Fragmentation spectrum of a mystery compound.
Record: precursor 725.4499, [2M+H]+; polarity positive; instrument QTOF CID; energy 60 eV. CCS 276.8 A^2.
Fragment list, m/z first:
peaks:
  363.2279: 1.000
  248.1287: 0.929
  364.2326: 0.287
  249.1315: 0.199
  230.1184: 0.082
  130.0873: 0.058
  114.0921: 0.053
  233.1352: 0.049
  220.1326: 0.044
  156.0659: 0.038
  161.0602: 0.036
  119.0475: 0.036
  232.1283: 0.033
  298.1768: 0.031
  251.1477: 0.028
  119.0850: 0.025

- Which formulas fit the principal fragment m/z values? 363.2279 C20H31N2O4+, 248.1287 C14H18NO3+, 230.1184 C14H16NO2+
- Ion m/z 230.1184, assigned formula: C14H16NO2+
- Give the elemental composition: C20H30N2O4
- IHD? 7
- Present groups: amide, alcohol, tertiary amine, benzene ring, morpholine
- Assigned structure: CC1CN(Cc2ccc(C(=O)N3CC(C)OC(CO)C3)cc2)CC(C)O1
- Compound: (4-{4-[(2,6-dimethylmorpholin-4-yl)methyl]benzoyl}-6-methylmorpholin-2-yl)methanol
